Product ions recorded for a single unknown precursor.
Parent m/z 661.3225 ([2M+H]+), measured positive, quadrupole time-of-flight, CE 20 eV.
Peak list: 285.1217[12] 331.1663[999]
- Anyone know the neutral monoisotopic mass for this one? 330.1580
- Which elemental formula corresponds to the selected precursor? C36H45N4O8+
- What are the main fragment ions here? 331.1663 C18H23N2O4+
- Label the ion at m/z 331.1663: C18H23N2O4+
- Candidate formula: C18H22N2O4
- Determine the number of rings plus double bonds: 9
- Substructures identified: ester, amide, lactam, benzene ring
- Enter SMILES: CCOC(=O)C1(C(=O)Nc2cccc(N3CCCC3=O)c2)CCC1
